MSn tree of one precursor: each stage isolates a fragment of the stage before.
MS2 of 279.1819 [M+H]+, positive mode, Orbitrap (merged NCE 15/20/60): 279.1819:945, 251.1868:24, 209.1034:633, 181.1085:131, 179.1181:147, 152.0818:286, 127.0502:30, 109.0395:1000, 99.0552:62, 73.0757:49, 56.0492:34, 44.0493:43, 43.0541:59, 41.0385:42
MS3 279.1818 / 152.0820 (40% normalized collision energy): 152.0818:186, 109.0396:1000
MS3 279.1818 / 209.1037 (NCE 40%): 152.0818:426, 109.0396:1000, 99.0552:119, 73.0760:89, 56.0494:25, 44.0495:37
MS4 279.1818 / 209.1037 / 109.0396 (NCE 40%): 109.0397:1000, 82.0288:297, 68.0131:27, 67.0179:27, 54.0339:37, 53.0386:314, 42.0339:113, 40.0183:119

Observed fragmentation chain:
C14H23N4O2+, minus C7H13NO gives C7H10N3O+
C14H23N4O2+, minus C5H10 gives C9H13N4O2+, minus C4H8N2O gives C5H5N2O+
Empirical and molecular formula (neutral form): C14H22N4O2. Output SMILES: CCC(CC)n1ncc(C(=O)N2CCNC(=O)C2)c1C.
